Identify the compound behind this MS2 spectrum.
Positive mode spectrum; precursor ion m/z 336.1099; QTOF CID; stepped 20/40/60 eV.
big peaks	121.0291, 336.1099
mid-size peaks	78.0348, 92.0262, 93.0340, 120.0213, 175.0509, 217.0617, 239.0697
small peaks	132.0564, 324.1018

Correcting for [M+H]+, the parent compound comes out at 336.1099 - 1.0073 = 335.1026 Da.
Against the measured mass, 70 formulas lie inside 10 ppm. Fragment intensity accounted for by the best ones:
C14H14FN5O4 -1.1 ppm, 99%
C17H13N5O3 +2.3 ppm, 99%
C15H18N3O4P -2.6 ppm, 99%
C11H15F2N5O5 -4.5 ppm, 99%
Result: C17H13N5O3 (+2.3 ppm, RDBE 14). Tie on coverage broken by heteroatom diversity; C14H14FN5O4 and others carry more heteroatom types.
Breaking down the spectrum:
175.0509 C9H7N2O2+, loss of C8H7N3O
93.0340 C6H5O+, loss of C11H9N5O2
78.0348 C5H4N+, loss of C12H10N4O3
Structure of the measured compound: 2-(5-{2-[(5-methyl-1,2,4-oxadiazol-3-yl)methoxy]phenyl}-1,2,4-oxadiazol-3-yl)pyridine, C17H13N5O3, Cc1nc(COc2ccccc2-c2nc(-c3ccccn3)no2)no1.
